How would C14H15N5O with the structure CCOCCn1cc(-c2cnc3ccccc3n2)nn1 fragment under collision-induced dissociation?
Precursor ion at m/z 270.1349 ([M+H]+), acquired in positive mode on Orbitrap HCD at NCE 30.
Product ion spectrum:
#M/Z | abundance | Annotation
45.0335 | 66 | C2H5O+
73.0647 | 15 | C4H9O+
130.0526 | 4 | C8H6N2+
142.1226 | 3 | 
143.0604 | 7 | 
145.0761 | 5 | 
157.0762 | 2 | 
158.0840 | 3 | 
161.0709 | 2 | 
169.0634 | 15 | 
169.0769 | 4 | 
170.0714 | 100 | 
183.0794 | 7 | 
184.0870 | 6 | 
185.0948 | 2 | 
186.0790 | 4 | 
196.0871 | 12 | 
213.0898 | 12 | 
214.0978 | 4 | 
270.1351 | 18 | C14H16N5O+
